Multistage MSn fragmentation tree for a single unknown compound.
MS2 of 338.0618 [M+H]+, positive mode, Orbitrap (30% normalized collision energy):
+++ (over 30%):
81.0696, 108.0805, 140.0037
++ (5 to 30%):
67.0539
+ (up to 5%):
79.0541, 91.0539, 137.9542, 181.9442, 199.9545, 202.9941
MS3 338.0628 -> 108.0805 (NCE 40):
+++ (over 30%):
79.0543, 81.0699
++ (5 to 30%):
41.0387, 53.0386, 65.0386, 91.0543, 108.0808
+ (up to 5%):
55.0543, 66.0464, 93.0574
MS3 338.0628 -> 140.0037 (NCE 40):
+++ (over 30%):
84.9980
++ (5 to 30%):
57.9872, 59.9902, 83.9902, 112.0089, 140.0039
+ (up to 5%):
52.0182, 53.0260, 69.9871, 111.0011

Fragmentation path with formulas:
C14H16N3O3S2+ -(C7H6N2O3S2)-> C7H10N+
Formula	C14H15N3O3S2
Smiles	C1CCCCC1(C#N)c1nc(-c2ccsc2S(C)(=O)=O)no1
